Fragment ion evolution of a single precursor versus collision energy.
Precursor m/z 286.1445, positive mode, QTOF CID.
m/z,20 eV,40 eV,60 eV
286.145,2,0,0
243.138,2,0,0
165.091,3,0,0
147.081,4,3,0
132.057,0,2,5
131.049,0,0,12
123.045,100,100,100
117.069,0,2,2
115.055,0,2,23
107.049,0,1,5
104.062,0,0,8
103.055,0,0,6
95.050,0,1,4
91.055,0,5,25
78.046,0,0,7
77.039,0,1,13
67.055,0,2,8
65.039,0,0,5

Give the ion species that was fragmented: [M+H]+
Major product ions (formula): 131.049 C9H7O+, 123.045 C7H7O2+, 115.055 C9H7+, 91.055 C7H7+, 77.039 C6H5+
Write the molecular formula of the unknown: C17H19NO3
Annotated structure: COc1ccc(C2(NC(=O)c3oc(C)cc3C)CC2)cc1
Substance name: N-[1-(4-methoxyphenyl)cyclopropyl]-3,5-dimethylfuran-2-carboxamide
